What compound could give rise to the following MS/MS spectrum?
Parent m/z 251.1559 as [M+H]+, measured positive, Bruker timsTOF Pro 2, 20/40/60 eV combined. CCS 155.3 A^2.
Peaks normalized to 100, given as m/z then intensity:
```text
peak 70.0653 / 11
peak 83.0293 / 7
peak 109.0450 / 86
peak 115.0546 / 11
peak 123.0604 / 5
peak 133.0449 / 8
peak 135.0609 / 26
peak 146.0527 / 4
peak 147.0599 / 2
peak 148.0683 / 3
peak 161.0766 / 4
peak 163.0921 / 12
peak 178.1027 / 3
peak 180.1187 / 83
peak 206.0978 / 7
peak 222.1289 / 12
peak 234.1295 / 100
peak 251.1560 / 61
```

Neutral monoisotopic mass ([M+H]+): 251.1559 - 1.0073 = 250.1486 Da
Of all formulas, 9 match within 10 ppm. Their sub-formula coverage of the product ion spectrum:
C14H19FN2O +1.9 ppm, 99%
C11H20F2N2O2 -2.6 ppm, 29%
C7H16F2N8 +8.1 ppm, 47%
Fragment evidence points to C14H19FN2O; deviation +1.9 ppm, 6 rings plus double bonds.
Product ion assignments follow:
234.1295 C14H17FNO+, loss of ammonia (H3N)
222.1289 C13H17FNO+, loss of CH3N
180.1187 C11H15FN+, loss of C3H5NO
163.0921 C11H12F+, loss of C3H8N2O
135.0609 C9H8F+, loss of C5H12N2O
133.0449 C9H6F+, loss of C5H14N2O
115.0546 C9H7+, loss of C5H13FN2O
109.0450 C7H6F+, loss of C7H14N2O; fluorobenzyl
70.0653 C4H8N+, loss of C10H12FNO; pyrrolinium (proline/pyrrolidine immonium)
In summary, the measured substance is NCCC(=O)N1CCCC1Cc1cccc(F)c1, of composition C14H19FN2O.
